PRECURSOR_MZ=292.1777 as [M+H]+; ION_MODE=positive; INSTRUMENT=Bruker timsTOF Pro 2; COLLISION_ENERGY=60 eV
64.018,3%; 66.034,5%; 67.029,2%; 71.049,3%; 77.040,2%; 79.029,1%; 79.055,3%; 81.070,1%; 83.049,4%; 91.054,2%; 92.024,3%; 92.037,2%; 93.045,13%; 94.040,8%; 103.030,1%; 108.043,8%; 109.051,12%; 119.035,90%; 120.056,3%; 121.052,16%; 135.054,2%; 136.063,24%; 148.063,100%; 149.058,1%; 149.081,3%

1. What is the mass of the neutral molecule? 291.1695
2. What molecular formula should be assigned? C14H21N5O2
3. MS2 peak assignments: 148.063 C6H6N5+; 136.063 C5H6N5+; 121.052 C5H5N4+; 119.035 C5H3N4+; 83.049 C5H7O+
4. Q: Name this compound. 4-[2-methyl-1-({1H-pyrazolo[3,4-d]pyrimidin-4-yl}amino)propan-2-yl]oxan-4-ol
5. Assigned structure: CC(C)(CNc1ncnc2[nH]ncc12)C1(O)CCOCC1
